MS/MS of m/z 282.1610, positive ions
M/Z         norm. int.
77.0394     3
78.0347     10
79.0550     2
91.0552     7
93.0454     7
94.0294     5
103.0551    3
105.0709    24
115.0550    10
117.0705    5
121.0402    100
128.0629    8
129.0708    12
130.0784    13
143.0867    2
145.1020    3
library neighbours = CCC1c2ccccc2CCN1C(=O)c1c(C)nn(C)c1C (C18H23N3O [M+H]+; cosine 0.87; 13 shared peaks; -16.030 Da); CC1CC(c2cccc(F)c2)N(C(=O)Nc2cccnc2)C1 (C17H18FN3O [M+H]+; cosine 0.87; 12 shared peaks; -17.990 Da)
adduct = [M+H]+
candidate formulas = C9H21ClFN7 (+2.2 ppm), C17H19N3O (+3.2 ppm), C11H21F2N3O3 (-4.9 ppm); 14 CHNOPSFCl formulas within 10 ppm
formula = C17H19N3O
smiles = c1ccc(NC(=O)N2CCCC2c2cccc(C)c2)cn1
instrument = Bruker timsTOF Pro 2
collision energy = 60 eV
ccs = 170.2
